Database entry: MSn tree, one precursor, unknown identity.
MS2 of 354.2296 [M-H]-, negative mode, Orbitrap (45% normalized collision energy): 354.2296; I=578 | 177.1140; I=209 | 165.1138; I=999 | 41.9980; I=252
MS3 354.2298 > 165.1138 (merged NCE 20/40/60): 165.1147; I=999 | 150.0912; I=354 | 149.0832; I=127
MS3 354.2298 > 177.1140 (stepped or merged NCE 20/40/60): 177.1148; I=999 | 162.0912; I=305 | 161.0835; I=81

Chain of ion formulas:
C20H28N5O- -(C12H15NO)-> C8H13N4-
C20H28N5O- -(C11H15NO)-> C9H13N4-
Anyone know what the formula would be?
C20H29N5O
Suggested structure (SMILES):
c1cc(C)ccc1C(C)(C)C(=O)N1CCC(c2nc(N(C)C)n[nH]2)CC1
